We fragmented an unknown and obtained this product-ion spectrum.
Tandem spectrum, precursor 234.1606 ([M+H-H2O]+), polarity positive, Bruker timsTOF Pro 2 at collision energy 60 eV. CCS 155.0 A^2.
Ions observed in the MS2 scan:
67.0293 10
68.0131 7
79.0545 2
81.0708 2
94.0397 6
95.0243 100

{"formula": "C13H21N3O2", "smiles": "C1CCC(CNC(=O)c2cn(C(C)C)cn2)C1O"}
